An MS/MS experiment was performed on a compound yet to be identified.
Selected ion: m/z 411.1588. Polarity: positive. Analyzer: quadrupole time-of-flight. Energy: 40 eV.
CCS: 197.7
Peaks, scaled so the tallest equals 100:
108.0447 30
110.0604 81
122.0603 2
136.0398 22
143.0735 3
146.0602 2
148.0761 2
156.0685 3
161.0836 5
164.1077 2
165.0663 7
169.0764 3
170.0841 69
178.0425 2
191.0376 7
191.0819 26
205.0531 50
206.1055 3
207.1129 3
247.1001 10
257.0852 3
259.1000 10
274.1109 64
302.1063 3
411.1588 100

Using [M+H]+, the arithmetic 411.1588 - 1.0073 gives 410.1515 Da for M.
Of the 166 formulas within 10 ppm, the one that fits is C22H23ClN4O2 (+1.4 ppm, RDBE 13).
Going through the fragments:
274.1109 C15H17ClN3+, loss of C7H7NO2
259.1000 C15H16ClN2+, loss of C7H8N2O2
247.1001 C14H16ClN2+, loss of C8H8N2O2
205.0531 C11H10ClN2+, loss of C11H14N2O2
191.0819 C10H11N2O2+, loss of C12H13ClN2
170.0841 C11H10N2+, loss of C11H14ClN2O2
136.0398 C7H6NO2+, loss of C15H18ClN3
110.0604 C6H8NO+, loss of C16H16ClN3O
108.0447 C6H6NO+, loss of C16H18ClN3O
Matched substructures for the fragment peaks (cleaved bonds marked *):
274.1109 *N1Cc2cnn(-c3ccccc3Cl)c2CC(C)(C)C1
259.1000 *Cc1cnn(-c2ccccc2Cl)c1CC(C)(C)C*
205.0531 *Cc1cnn(-c2ccccc2Cl)c1C*
136.0398 *C(=O)c1cccc(=O)n1C
The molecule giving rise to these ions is Cn1c(C(=O)N2Cc3cnn(-c4ccccc4Cl)c3CC(C)(C)C2)cccc1=O (C22H23ClN4O2).
